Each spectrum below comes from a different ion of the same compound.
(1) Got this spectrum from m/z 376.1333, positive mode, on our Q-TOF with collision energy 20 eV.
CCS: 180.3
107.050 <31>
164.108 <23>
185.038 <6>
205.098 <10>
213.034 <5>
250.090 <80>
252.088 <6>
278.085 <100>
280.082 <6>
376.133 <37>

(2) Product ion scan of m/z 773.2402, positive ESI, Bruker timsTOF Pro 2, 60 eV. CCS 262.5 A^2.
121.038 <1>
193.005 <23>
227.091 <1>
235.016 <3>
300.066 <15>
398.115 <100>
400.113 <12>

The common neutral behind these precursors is 375.1260 from 376.1333 as [M+H]+, 375.1255 from 773.2402 as [2M+Na]+.
{"formula": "C18H21N3O4S", "fragments": "from the [M+H]+ precursor, 278.085 C14H16NO3S+; 250.090 C13H16NO2S+; 185.038 C7H9N2O2S+; 164.108 C10H14NO+; 107.050 C7H7O+", "smiles": "Cc1cc(NC(=O)CSCC(=O)N(Cc2cccc(O)c2)C2CC2)no1", "name": "N-cyclopropyl-N-[(3-hydroxyphenyl)methyl]-2-({[(5-methyl-1,2-oxazol-3-yl)carbamoyl]methyl}sulfanyl)acetamide"}
